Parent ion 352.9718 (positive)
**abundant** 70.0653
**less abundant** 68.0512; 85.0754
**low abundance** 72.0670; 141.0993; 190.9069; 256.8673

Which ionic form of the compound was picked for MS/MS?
[M+H]+
Suggest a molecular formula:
C11H14BrClN2O2S
Label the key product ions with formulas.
85.0754 C4H9N2+, 72.0670 C3H8N2+, 70.0653 C4H8N+, 68.0512 C4H6N+
Which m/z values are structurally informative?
70.0653 = pyrrolinium (proline/pyrrolidine immonium)
List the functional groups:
secondary amine, sulfonamide, benzene ring, pyrrolidine, aryl chloride, aryl bromide
Structural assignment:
CN(C1CCNC1)S(=O)(=O)c1ccc(Br)cc1Cl
Instrument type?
Bruker timsTOF Pro 2
Energy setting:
40 eV
CCS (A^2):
166.9
